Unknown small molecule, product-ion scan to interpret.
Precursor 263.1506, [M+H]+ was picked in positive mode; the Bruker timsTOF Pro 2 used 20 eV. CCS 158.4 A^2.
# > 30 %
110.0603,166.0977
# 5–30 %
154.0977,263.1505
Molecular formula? C13H18N4O2
SMILES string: Cc1noc(C2CCN(Cc3nc(C)c(C)o3)C2)n1
